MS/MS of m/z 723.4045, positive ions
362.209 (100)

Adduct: [2M+H]+
Neutral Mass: 361.2002
Formula: C19H27N3O4
Fragments: 362.209 C19H28N3O4+
Instrument: Bruker timsTOF Pro 2
Collision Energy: 20 eV
Ccs: 262.1
